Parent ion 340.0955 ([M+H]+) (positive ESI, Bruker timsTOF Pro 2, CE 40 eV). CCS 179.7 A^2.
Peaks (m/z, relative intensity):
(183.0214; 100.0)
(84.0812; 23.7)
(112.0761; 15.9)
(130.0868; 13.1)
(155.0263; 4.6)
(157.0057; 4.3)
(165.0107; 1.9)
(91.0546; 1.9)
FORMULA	C16H18ClNO5
PRECURSOR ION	C16H19ClNO5+
FRAGMENTS	183.0214 C9H8ClO2+; 157.0057 C7H6ClO2+; 155.0263 C8H8ClO+; 130.0868 C6H12NO2+; 112.0761 C6H10NO+; 84.0812 C5H10N+
SMILES	C1CC(C)(C(=O)O)CN1C(=O)Cc1cc(Cl)c2c(c1)OCCO2
